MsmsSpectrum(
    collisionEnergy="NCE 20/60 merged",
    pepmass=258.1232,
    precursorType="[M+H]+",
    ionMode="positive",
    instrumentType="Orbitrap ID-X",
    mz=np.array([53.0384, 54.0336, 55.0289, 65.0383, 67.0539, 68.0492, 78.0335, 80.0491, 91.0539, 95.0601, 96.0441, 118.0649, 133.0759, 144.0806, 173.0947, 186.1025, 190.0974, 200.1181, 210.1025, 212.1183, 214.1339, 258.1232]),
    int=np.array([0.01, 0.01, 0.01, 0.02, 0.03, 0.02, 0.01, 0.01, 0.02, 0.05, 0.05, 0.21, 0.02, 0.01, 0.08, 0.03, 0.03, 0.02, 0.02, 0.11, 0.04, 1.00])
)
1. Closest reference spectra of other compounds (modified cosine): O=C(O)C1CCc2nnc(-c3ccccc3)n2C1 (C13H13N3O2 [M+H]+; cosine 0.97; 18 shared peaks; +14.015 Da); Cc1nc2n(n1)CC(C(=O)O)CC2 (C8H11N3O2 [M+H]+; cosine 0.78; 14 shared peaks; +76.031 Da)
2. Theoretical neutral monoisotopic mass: 257.1164
3. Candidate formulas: C14H15N3O2 (-2.0 ppm), C6H17ClFN7O (-3.1 ppm), C7H12FN9O (+4.0 ppm), C7H15N9S (-4.6 ppm); 7 CHNOPSFCl formulas within 5 ppm
4. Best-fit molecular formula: C14H15N3O2
5. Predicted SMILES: c1(C)cccc(-c2nnc3n2CC(C(=O)O)CC3)c1
